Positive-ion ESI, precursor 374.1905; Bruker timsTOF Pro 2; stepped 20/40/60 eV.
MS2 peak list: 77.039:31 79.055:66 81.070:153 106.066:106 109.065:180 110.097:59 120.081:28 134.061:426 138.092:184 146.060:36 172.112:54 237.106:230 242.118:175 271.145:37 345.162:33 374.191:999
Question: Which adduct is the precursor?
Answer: [M+H]+
Question: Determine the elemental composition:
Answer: C20H27N3O2S
Question: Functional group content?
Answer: amide; secondary amine; thioether; benzene ring; piperidine
Question: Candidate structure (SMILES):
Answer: Cc1c(NC(=O)C2CC23CCNCC3)cccc1C(=O)N1CCSCC1
